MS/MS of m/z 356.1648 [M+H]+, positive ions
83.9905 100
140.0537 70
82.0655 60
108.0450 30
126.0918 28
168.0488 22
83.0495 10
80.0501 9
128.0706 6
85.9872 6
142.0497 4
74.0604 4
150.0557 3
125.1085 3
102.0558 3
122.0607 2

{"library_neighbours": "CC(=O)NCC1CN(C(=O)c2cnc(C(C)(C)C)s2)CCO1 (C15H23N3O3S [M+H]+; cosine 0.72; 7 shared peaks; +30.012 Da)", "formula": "C16H25N3O4S", "fragments": "140.0537 C7H10NS+; 83.9905 C3H2NS+; 82.0655 C5H8N+", "groups": "carboxylic acid, amide, tertiary amine, morpholine, thiazole", "smiles": "CN(CC(=O)O)CC1CN(C(=O)c2cnc(C(C)(C)C)s2)CCO1", "instrument": "Bruker timsTOF Pro 2", "collision_energy": "60 eV", "ccs": "187.8"}
